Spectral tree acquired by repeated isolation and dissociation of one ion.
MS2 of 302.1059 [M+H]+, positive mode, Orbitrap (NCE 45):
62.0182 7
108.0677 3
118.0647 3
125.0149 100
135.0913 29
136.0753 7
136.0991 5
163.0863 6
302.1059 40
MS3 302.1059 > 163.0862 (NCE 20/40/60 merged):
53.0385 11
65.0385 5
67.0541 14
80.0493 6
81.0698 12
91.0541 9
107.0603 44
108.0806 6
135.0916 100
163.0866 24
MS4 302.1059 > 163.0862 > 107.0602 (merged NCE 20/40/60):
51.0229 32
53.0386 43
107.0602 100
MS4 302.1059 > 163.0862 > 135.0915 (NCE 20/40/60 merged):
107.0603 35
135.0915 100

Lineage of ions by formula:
C16H17ClN3O+ -(C7H6ClN)-> C9H11N2O+ -(C3H4O)-> C6H7N2+
C16H17ClN3O+ -(C7H6ClN)-> C9H11N2O+ -(CO)-> C8H11N2+
Formula	C16H16ClN3O
Smiles	O=C(NCc1ccccc1Cl)c1cc2c(nn1)CCCC2
